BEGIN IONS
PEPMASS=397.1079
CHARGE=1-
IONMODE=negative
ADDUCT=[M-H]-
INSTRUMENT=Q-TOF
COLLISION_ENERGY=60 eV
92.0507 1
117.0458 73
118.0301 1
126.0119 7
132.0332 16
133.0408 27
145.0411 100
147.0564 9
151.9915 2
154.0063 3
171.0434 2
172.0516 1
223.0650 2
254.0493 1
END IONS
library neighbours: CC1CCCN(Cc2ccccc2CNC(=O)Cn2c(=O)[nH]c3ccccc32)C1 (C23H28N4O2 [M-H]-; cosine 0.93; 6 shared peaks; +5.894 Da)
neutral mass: 398.1146
formula: C20H19ClN4O3
precursor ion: C20H18ClN4O3-
fragments: 147.0564 C8H7N2O-, 145.0411 C8H5N2O-, 133.0408 C7H5N2O-, 126.0119 C6H5ClN-, 117.0458 C7H5N2-
smiles: O=C(Cn1c(=O)[nH]c2ccccc21)Nc1ccc(Cl)cc1C(=O)N1CCCC1
